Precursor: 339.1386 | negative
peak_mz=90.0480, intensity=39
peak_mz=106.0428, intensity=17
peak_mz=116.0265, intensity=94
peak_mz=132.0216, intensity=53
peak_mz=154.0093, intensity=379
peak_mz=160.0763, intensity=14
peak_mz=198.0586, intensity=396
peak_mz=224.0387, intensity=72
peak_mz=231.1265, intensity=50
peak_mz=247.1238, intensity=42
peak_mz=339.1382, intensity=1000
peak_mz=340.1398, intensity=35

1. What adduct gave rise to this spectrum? [M-H]-
2. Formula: C16H24N2O4S
3. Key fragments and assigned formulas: 231.1265 C14H17NO2-; 224.0387 C10H10NO3S-; 198.0586 C9H12NO2S-; 154.0093 C7H6O2S-; 116.0265 C8H4O-; 90.0480 C7H6-
4. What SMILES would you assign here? c1cc(S(=O)(=O)N(C)C)ccc1CC(=O)NC1CCC1COC
5. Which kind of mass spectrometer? Bruker timsTOF Pro 2
6. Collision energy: 20/40/60 eV combined
7. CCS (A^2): 188.7
